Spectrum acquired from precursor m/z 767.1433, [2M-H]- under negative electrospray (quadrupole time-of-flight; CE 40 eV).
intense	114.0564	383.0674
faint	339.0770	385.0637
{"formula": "C17H15F3N2O3S", "fragments": "114.0564 C5H8NO2-", "smiles": "O=C(O)C1CCCN1C(=O)Cc1csc(-c2cccc(C(F)(F)F)c2)n1", "name": "(2R)-1-(2-{2-[3-(trifluoromethyl)phenyl]-1,3-thiazol-4-yl}acetyl)pyrrolidine-2-carboxylic acid"}
